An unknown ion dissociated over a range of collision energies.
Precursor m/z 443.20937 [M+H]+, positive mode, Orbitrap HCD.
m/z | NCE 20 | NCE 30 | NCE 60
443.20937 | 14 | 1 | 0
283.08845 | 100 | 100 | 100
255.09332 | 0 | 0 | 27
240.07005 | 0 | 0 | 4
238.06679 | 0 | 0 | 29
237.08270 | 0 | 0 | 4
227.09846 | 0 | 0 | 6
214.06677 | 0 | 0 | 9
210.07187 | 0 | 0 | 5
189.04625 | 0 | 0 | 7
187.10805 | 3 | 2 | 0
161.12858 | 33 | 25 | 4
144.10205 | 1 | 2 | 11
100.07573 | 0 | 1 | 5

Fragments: 283.08845 C16H12FN2O2+, 255.09332 C15H12FN2O+, 238.06679 C15H9FNO+, 161.12858 C7H17N2O2+, 144.10205 C7H14NO2+
Formula: C23H27FN4O4
Smiles: Cc1[nH]c(C=C2C(=O)Nc3ccc(F)cc32)c(C)c1C(=O)NCC(O)CN1CCOCC1
